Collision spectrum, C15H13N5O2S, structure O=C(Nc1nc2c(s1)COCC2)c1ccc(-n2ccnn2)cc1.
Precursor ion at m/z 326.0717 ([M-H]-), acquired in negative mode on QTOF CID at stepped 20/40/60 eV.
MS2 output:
116.0508 / 10
125.0179 / 7 C5H5N2S-
144.0330 / 15
150.9973 / 14 C6H3N2OS-
184.0521 / 23
228.0364 / 7
234.0679 / 6
268.0550 / 21
296.0611 / 100 C14H10N5OS-
326.0725 / 26 C15H12N5O2S-
CCS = 181.1
